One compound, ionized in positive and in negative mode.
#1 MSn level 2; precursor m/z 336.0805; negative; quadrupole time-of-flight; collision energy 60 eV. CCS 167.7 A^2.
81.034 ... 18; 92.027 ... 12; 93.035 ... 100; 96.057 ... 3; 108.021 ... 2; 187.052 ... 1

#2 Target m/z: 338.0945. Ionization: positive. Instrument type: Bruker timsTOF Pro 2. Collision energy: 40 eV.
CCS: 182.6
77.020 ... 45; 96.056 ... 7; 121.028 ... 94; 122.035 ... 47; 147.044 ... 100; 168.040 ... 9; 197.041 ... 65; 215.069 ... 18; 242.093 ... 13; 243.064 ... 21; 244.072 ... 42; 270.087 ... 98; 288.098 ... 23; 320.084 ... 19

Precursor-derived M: 337.0878 from 336.0805 as [M-H]-; 337.0872 from 338.0945 as [M+H]+.
1. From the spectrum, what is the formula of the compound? C15H13F2N3O4
2. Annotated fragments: from the [M-H]- precursor, 96.057 C4H6N3-; 93.035 C6H5O-
3. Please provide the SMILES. C1C(Oc2ccc(C(=O)Nc3ccn(CC(=O)O)n3)cc2)C1(F)F
